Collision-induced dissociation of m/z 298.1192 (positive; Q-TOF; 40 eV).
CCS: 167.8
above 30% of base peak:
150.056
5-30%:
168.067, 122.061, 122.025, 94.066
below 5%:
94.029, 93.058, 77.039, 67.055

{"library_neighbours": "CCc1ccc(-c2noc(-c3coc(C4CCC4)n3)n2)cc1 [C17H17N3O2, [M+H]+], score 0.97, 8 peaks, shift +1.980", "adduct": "[M+H]+", "formula": "C16H15N3O3", "fragments": "122.061 C7H8NO+, 94.066 C6H8N+", "smiles": "c1(-c2noc(-c3coc(C4CCC4)n3)n2)ccccc1OC"}
